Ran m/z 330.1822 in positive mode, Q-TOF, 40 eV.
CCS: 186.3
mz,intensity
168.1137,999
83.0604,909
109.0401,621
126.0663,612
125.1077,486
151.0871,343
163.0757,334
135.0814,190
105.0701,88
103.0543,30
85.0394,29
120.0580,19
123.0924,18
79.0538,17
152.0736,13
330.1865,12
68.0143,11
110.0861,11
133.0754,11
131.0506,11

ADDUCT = [M+H]+
NEUTRAL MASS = 329.1739
FORMULA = C18H23N3O3
RDBE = 9
SMILES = COc1ccc2c(c1)OCCC2NC(=O)c1c(C)n[nH]c1C(C)C
